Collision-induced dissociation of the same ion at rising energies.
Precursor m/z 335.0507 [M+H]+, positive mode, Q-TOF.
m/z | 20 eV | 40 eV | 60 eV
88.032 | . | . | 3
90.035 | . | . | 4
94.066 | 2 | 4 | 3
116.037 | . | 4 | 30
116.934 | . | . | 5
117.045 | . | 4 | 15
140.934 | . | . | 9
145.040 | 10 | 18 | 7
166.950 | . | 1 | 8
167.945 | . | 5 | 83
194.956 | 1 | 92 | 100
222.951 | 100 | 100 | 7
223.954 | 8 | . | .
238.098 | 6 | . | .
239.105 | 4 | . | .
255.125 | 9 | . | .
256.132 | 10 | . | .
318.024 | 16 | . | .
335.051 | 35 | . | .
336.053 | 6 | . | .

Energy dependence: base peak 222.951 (C8H4BrN2O+) at low CE -> 194.956 (C7H4BrN2+) at high CE.
Q: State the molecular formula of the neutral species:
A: C14H15BrN4O
Q: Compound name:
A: rac-(1R,5S)-3-{3-bromopyrazolo[1,5-a]pyridine-4-carbonyl}-3-azabicyclo[3.2.0]heptan-1-amine
Q: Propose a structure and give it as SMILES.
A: NC12CCC1CN(C(=O)c1cccn3ncc(Br)c13)C2
